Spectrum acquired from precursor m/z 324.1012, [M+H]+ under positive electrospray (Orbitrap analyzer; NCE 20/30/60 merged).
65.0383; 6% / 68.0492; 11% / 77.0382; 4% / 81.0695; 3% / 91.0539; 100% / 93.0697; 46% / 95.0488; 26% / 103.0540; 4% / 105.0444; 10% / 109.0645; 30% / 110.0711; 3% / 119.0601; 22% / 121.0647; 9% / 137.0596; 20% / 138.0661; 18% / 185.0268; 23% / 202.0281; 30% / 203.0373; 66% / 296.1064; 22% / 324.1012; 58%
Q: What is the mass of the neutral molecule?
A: 323.0940
Q: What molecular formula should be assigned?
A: C14H17N3O4S
Q: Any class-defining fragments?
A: 77.0382 = phenyl
Q: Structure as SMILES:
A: COc1ccc(C)cc1S(=O)(=O)N1CCC(c2ncon2)C1
